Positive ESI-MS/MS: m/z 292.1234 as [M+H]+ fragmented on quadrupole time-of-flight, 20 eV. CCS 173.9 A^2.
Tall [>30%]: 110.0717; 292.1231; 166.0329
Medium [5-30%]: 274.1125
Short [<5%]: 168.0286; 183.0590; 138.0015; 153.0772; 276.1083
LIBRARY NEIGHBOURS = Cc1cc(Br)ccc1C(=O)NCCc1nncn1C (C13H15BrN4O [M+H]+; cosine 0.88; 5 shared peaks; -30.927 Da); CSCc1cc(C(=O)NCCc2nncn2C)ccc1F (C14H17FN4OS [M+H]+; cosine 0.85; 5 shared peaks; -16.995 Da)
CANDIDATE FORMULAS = C13H17N5OS (+2.6 ppm), C11H22N3O2PS (-3.1 ppm), C18H14FN3 (-3.6 ppm), C8H17F4N5S (+7.0 ppm), C17H19ClFN (-9.9 ppm); 26 CHNOPSFCl formulas within 10 ppm
FORMULA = C13H17N5OS
SMILES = CCSc1ccc(C(=O)NCCc2nncn2C)cn1
NAME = 6-(ethylsulfanyl)-N-[2-(4-methyl-4H-1,2,4-triazol-3-yl)ethyl]pyridine-3-carboxamide
